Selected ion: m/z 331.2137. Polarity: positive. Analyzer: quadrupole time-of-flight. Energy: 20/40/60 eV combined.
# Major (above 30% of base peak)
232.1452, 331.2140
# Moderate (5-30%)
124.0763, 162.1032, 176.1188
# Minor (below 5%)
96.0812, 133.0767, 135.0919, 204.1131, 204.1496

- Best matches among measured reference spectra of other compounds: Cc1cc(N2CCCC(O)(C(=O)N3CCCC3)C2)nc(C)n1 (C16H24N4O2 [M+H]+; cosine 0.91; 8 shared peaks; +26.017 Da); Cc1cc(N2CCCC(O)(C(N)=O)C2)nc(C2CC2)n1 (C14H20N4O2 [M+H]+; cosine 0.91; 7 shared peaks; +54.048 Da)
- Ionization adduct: [M+H]+
- Elemental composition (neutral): C18H26N4O2
- Formula, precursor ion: C18H27N4O2+
- Major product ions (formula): 232.1452 C13H18N3O+; 176.1188 C10H14N3+; 162.1032 C9H12N3+
- Name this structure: 1-(2-cyclopropyl-6-methylpyrimidin-4-yl)-3-(pyrrolidine-1-carbonyl)piperidin-3-ol
- SMILES: N1(C(=O)C2(O)CCCN(c3cc(C)nc(C4CC4)n3)C2)CCCC1
